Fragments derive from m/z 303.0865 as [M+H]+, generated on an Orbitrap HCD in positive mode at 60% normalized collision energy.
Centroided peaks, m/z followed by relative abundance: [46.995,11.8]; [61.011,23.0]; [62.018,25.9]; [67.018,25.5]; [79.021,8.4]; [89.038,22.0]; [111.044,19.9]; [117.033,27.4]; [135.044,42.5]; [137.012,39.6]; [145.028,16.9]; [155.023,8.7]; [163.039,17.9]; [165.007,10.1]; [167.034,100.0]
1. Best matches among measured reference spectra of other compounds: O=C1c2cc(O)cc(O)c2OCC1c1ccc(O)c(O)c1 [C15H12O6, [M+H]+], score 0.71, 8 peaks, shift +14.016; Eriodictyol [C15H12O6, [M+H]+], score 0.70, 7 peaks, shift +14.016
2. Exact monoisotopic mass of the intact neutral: 302.0790
3. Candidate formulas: C16H14O6 (+0.6 ppm), C13H15FO7 (-3.2 ppm), C9H20ClFN4S2 (-3.2 ppm), C11H15ClN4O4 (+3.4 ppm), C8H17F2N4O2PS (+4.7 ppm); 31 CHNOPSFCl formulas within 5 ppm
4. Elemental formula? C16H14O6
5. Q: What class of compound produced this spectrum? Flavonoids / O-methylated flavonoids
6. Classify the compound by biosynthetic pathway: Shikimates and Phenylpropanoids > Flavonoids > Flavanones
7. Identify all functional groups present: ketone; phenol; methoxy; benzene ring
8. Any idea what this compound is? Blumeatin
9. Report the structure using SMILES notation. COc1cc(O)c2c(c1)OC(c1cc(O)cc(O)c1)CC2=O
10. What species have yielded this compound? Vitex agnus-castus, Dodonaea viscosa
